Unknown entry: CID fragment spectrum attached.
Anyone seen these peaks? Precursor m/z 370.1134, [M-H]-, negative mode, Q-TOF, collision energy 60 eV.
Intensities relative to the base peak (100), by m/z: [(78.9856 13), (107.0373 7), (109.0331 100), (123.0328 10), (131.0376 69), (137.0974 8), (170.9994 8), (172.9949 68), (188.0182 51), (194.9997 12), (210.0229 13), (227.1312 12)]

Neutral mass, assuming [M-H]-: 370.1134 + 1.0073 = 371.1207 Da.
Formula: C17H22FNO5S, +1.1 ppm, RDBE 7 (one of 98 candidates at 10 ppm).
Peak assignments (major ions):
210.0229 C9H8NO3S-, loss of C8H13FO2
194.9997 C8H5NO3S-, loss of C9H16FO2
188.0182 C7H7FNO2S-, loss of C10H14O3
172.9949 C6H4FNO2S-, loss of C11H17O3
131.0376 C8H5NO-, loss of C9H16FO4S
123.0328 C6H5NO2-, loss of C11H16FO3S
78.9856 CH3O2S-, loss of C16H18FNO3
Final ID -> CS(=O)(=O)c1ccc(F)c(NC(=O)CC2(CC(=O)O)CCCCC2)c1 | C17H22FNO5S
